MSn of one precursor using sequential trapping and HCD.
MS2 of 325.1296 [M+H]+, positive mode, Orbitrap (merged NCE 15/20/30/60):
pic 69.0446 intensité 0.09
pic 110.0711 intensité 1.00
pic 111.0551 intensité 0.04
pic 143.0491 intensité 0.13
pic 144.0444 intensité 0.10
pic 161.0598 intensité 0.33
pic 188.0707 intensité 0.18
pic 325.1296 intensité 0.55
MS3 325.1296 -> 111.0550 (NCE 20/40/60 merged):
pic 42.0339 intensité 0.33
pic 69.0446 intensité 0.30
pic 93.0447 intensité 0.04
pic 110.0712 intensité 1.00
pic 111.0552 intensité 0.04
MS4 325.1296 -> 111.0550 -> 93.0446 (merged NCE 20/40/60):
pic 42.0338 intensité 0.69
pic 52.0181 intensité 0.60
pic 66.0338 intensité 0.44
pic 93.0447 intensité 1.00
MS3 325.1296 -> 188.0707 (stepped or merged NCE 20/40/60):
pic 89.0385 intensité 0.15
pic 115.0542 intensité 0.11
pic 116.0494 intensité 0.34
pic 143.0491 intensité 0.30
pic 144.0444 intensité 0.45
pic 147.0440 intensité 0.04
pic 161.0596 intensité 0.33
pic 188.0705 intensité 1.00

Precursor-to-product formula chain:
C17H17N4O3+ -(C6H7N3O)-> C11H10NO2+
Formula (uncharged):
C17H16N4O3
Structure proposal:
Cc1ccc2c(c1)C(=O)N(C(C)C(=O)Nc1ccnc(C)n1)C2=O
